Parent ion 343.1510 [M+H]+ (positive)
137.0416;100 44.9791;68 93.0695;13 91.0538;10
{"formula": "C16H26N2O2S2", "fragments": "137.0416 C8H9S+, 93.0695 C7H9+, 44.9791 CHS+", "smiles": "c1cccc(SC)c1CN1CCC(CNS(=O)(=O)CC)CC1", "instrument": "Orbitrap ID-X", "collision_energy": "NCE 60"}
